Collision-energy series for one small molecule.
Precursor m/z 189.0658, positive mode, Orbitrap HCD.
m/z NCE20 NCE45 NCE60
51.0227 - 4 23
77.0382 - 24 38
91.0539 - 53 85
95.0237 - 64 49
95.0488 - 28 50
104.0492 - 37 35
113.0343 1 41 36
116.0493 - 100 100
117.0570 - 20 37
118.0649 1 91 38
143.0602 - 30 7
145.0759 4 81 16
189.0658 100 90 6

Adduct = [M+H]+
Fragments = 145.0759 C9H9N2+; 143.0602 C9H7N2+; 113.0343 C4H5N2O2+; 95.0237 C4H3N2O+; 77.0382 C6H5+
Formula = C10H8N2O2
Smiles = c1ccccc1-n1cncc1C(=O)O
